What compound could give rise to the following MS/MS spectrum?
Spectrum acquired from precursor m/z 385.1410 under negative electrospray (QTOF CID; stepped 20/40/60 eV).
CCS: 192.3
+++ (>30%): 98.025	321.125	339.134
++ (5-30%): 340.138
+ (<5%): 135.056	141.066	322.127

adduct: [M+HCOO]-
formula: C19H20N2O4
smiles: O=C(Cc1coc2cc3c(cc12)CCC3)NCCN1C(=O)CCC1=O
name: N-[2-(2,5-dioxopyrrolidin-1-yl)ethyl]-2-{5H,6H,7H-indeno[5,6-b]furan-3-yl}acetamide
